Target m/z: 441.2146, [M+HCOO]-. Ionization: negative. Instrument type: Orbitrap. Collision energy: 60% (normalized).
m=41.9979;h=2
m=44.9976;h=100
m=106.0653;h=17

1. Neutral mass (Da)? 396.2161
2. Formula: C22H28N4O3
3. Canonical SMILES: Cc1ccc(NC(=O)NCC(c2ccc3c(c2)OCO3)N2CCN(C)CC2)cc1
